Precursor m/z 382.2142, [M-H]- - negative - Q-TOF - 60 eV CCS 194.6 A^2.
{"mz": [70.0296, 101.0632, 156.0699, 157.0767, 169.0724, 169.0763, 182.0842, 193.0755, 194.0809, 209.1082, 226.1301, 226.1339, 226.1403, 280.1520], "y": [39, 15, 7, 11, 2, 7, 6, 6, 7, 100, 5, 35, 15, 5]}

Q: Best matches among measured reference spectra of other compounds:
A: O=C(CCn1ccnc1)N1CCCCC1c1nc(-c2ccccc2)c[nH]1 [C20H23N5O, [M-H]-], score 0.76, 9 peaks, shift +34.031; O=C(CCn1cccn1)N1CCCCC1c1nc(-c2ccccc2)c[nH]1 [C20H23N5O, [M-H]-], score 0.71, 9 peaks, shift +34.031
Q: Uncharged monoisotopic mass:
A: 383.2209
Q: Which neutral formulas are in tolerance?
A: C19H30FN3O4 (-1.5 ppm), C22H29N3O3 (+1.5 ppm), C22H29F4N (-5.6 ppm), C17H35F2N3S2 (-6.7 ppm), C15H34N3O6P (+7.7 ppm); 48 CHNOPSFCl formulas within 10 ppm
Q: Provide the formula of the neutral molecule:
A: C22H29N3O3
Q: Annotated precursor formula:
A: C22H28N3O3-
Q: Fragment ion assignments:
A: 226.1339 C14H16N3-, 209.1082 C14H13N2-, 70.0296 C3H4NO-
Q: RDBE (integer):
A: 10
Q: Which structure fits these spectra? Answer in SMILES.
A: c1cccc(-c2c[nH]c(C3CCCCN3C(=O)CCOC3CCOCC3)n2)c1
Q: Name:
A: 3-(oxan-4-yloxy)-1-[2-(4-phenyl-1H-imidazol-2-yl)piperidin-1-yl]propan-1-one
